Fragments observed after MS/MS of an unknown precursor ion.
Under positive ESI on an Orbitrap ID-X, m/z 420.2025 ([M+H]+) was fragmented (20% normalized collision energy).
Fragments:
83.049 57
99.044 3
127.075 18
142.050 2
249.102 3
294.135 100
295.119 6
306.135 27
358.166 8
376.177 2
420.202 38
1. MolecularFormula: C23H25N5O3
2. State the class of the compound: Azoles
3. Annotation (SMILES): CCc1ccc(-n2nnc(C(=O)N3CCC4(CC3)OCCO4)c2-c2cccnc2)cc1
